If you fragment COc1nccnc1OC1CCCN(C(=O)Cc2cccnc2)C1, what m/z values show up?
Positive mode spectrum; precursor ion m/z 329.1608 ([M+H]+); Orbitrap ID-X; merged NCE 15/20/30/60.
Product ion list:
s (30-100%) at m/z 84.0804 [C5H10N+],203.1177 [C12H15N2O+].
m (5-30%) at m/z 56.0492 [C3H6N+],92.0492 [C6H6N+],120.0441 [C7H6NO+],329.1600 [C17H21N4O3+].
